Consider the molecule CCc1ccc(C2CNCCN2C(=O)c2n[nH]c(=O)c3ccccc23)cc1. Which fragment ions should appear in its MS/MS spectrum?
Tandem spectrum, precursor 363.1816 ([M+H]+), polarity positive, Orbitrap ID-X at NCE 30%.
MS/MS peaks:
major	216.0770 [C11H10N3O2+]
moderate	148.1122 [C10H14N+], 172.0508 [C9H6N3O+]
